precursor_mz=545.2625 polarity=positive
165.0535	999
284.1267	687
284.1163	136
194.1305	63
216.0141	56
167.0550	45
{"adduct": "[2M+Na]+", "formula": "C15H19NO3", "fragments": "284.1267 C15H19NNaO3+, 165.0535 C9H9O3+", "rdbe": "7", "groups": "carboxylic acid; amide; benzene ring", "smiles": "O=C(O)CC(C)(C)CC(=O)N1CCc2ccccc21", "instrument": "Bruker timsTOF Pro 2", "collision_energy": "60 eV", "ccs": "222.6"}
